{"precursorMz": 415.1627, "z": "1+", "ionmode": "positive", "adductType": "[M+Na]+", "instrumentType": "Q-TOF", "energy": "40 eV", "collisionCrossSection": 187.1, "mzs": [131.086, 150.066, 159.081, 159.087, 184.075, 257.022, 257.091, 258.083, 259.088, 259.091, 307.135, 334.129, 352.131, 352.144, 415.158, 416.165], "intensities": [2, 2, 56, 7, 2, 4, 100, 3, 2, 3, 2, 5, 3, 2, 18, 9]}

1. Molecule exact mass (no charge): 392.1736
2. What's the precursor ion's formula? C23H24N2NaO4+
3. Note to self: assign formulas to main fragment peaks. 334.129 C18H19N2NaO3+; 257.091 C12H14N2NaO3+; 159.081 C11H11O+
4. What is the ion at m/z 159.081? C11H11O+
5. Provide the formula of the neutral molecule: C23H24N2O4
6. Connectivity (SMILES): Cc1c(C(C)NC(=O)COc2cccc(NC(=O)C3CC3)c2)oc2ccccc12
